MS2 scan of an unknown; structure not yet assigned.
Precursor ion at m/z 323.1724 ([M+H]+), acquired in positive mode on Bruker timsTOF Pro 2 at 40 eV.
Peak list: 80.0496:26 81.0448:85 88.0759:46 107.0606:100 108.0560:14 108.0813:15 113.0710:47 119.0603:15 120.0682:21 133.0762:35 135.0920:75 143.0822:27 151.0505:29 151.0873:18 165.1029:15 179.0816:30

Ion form [M+H]+; neutral M computed as 323.1724 - 1.0073 = 322.1651.
My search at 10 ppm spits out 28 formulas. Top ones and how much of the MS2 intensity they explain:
C15H22N4O4 +3.2 ppm, 100%
C13H19FN8O -4.5 ppm, 96%
C20H22N2O2 -9.3 ppm, 98%
Highest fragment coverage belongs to C15H22N4O4, which deviates by +3.2 ppm and has RDBE 7.
My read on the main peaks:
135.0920 C8H11N2+, loss of C7H12N2O4
113.0710 C5H9N2O+, loss of C10H14N2O3
107.0606 C6H7N2+, loss of C9H16N2O4
88.0759 C4H10NO+, loss of C11H13N3O3
81.0448 C4H5N2+, loss of C11H18N2O4
Fragment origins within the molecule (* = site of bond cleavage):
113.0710 *CCN1CN(*)CC1=O
88.0759 *CN(*)CCOC
81.0448 *C(*)c1cn[nH]c1
Spectrum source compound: COCCN1CN(C(=O)C2CCCOC2c2cn[nH]c2)CC1=O, C15H22N4O4.
